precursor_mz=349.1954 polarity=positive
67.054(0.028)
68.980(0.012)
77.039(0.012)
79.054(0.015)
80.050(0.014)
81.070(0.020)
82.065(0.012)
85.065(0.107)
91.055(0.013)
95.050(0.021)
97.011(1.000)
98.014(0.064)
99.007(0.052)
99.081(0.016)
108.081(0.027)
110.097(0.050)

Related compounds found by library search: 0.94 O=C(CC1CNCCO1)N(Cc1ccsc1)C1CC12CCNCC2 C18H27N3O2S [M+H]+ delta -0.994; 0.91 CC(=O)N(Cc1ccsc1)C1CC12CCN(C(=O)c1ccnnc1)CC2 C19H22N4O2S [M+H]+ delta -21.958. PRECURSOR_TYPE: [M+H]+. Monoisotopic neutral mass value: 348.1871. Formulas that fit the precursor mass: C19H28N2O2S (+2.8 ppm), C14H29ClN6S (+5.3 ppm), C21H29ClO2 (+7.2 ppm); 41 CHNOPSFCl formulas within 10 ppm. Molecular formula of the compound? C19H28N2O2S. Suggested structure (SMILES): COCC1(CC(=O)N(Cc2ccsc2)C2CC23CCNCC3)CC1. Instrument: Bruker timsTOF Pro 2. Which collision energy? 60 eV. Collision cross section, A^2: 182.0.
